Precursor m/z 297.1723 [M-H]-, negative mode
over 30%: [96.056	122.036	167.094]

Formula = C17H22N4O
Precursor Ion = C17H21N4O-
Fragments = 167.094 C7H11N4O-; 122.036 C5H4N3O-; 96.056 C4H6N3-
Groups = amide, secondary amine, benzene ring, pyrazole
Smiles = CNCC(=O)Nc1c(C)cnn1C1CCCc2ccccc21
Instrument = Bruker timsTOF Pro 2
Collision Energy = 40 eV
Ccs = 175.4
